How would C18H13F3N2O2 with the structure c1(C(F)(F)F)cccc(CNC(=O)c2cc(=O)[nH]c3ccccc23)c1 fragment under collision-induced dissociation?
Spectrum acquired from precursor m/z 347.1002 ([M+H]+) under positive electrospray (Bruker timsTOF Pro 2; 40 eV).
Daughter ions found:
[mz 116.0499 abund 71 C8H6N+, mz 128.0499 abund 19 C9H6N+, mz 137.0405 abund 29, mz 144.0450 abund 80, mz 146.0506 abund 20, mz 157.0467 abund 20, mz 159.0423 abund 29 C8H6F3+, mz 172.0401 abund 100 C10H6NO2+, mz 174.0358 abund 45, mz 236.0873 abund 38, mz 250.0669 abund 30, mz 307.0883 abund 74 C18H12FN2O2+]
